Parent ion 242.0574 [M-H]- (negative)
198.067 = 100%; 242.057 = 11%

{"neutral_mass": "243.0644", "candidate_formulas": "C12H9N3O3 (+1.2 ppm), C10H11F2N3S (+2.1 ppm), C9H13ClF3NO (+3.7 ppm); 9 CHNOPSFCl formulas within 5 ppm", "formula": "C12H9N3O3", "smiles": "Cn1c(C(=O)O)cc2c(=O)n3ccccc3nc21", "instrument": "Orbitrap ID-X", "collision_energy": "NCE 20%"}
